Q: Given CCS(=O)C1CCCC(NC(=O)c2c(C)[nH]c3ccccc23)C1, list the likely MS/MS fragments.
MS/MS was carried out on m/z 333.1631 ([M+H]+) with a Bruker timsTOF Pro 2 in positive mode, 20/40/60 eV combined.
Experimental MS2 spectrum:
dominant (over 30%): 158.061 [C10H8NO+], 176.112 [C8H18NOS+]. intermediate (5 to 30%): 130.066 [C9H8N+], 132.082 [C9H10N+], 202.090 [C9H16NO2S+]. minor (up to 5%): 81.070 [C6H9+], 98.097 [C6H12N+], 103.055.
